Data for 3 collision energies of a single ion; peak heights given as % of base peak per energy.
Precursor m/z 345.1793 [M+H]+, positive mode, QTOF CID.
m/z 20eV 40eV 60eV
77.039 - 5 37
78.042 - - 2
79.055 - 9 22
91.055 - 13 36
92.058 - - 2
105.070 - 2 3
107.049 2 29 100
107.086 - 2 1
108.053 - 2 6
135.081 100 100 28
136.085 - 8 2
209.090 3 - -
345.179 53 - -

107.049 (C7H7O+) becomes the base peak at high energy, while 135.081 (C9H11O+) holds that role at low energy.
- Which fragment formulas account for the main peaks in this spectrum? 135.081 C9H11O+; 107.049 C7H7O+; 91.055 C7H7+; 79.055 C6H7+; 77.039 C6H5+
- From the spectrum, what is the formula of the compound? C17H23F3N2O2
- Structure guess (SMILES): CCOc1cccc(CN2CC(NC(C)=O)CCC2C(F)(F)F)c1
